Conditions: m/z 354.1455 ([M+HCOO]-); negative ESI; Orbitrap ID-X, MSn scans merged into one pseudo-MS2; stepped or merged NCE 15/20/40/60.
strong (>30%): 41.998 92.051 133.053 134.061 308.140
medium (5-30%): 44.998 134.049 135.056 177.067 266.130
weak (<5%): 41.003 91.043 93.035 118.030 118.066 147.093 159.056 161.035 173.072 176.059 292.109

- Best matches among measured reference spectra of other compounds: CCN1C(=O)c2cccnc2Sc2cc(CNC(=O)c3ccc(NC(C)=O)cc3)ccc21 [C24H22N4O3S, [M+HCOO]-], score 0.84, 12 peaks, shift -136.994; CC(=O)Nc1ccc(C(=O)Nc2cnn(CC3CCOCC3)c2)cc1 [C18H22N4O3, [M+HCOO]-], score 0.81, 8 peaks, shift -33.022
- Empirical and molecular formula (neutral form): C18H19N3O2
- Name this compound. N-[(6-cyclopropylpyridin-3-yl)methyl]-4-acetamidobenzamide
- Suggested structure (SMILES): CC(=O)Nc1ccc(C(=O)NCc2ccc(C3CC3)nc2)cc1
